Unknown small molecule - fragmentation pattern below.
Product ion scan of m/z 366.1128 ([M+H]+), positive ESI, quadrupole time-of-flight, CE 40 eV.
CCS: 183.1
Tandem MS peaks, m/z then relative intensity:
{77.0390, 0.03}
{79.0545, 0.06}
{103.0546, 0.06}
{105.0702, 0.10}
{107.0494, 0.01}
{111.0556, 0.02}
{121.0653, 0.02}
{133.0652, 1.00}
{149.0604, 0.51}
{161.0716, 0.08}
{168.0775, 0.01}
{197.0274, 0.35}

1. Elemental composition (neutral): C16H19N3O5S
2. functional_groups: sulfonamide, benzene ring, morpholine
3. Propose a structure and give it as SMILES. O1c2ccc(S(=O)(=O)N3CCOC(c4nnc(C)o4)C3)cc2CC1C
